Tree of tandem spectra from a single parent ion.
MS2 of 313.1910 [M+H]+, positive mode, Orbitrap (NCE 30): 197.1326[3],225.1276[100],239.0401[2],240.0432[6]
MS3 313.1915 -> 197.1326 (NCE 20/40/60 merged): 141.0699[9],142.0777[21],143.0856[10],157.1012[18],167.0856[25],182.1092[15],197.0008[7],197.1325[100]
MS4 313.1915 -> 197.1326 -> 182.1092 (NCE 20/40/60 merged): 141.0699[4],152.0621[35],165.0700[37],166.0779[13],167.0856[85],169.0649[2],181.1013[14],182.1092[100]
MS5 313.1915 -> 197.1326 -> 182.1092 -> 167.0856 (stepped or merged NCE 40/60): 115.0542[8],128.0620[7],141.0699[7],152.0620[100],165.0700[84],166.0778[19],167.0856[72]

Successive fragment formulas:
C19H25N2O2+ -(C4H8N2O2)-> C15H17+ -(CH3)-> C14H14+ -(CH3)-> C13H11+
Neutral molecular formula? C19H24N2O2. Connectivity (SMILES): Cc1cc(C)cc(Oc2ccc(CNC(=O)C(C)N)cc2C)c1.
